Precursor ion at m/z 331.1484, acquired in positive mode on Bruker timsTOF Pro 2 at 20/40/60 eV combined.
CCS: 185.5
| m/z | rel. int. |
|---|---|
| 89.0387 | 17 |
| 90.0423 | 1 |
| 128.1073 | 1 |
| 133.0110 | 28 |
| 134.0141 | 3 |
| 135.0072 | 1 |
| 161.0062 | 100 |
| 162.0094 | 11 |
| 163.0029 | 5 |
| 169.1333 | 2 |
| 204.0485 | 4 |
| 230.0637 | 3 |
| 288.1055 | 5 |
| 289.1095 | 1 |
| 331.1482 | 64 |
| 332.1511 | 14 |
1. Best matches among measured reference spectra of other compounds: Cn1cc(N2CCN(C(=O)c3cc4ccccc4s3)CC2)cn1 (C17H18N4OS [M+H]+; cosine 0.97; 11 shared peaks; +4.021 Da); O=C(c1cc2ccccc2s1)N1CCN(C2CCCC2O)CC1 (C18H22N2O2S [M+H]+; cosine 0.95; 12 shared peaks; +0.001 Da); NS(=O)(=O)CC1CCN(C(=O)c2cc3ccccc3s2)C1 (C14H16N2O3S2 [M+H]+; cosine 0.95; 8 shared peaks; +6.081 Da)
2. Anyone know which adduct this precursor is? [M+H]+
3. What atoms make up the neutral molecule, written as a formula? C18H22N2O2S
4. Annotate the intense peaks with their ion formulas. 288.1055 C16H18NO2S+, 161.0062 C9H5OS+, 133.0110 C8H5S+
5. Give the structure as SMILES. C1CN(CC2CCCO2)CCN1C(=O)c1cc2ccccc2s1
